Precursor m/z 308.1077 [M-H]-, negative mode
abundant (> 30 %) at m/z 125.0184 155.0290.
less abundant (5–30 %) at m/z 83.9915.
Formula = C14H19N3O3S
Precursor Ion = C14H18N3O3S-
Smiles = C1OCCc2nc(NC(=O)NC3CC(CO)C4CC34)sc21
Instrument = Bruker timsTOF Pro 2
Collision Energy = 20/40/60 eV combined
Ccs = 176.7
